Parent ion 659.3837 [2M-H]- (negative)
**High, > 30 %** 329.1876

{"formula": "C19H26N2O3", "fragments": "329.1876 C19H25N2O3-", "instrument": "Bruker timsTOF Pro 2", "collision_energy": "40 eV", "ccs": "253.0"}
